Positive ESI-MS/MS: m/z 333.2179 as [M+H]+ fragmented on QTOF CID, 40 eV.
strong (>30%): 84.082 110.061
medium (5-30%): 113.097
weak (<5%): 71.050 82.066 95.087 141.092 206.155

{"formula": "C19H28N2O3", "name": "4-{[1-(2-ethyloxane-3-carbonyl)piperidin-4-yl]oxy}-3-methylpyridine", "smiles": "CCC1OCCCC1C(=O)N1CCC(Oc2ccncc2C)CC1"}
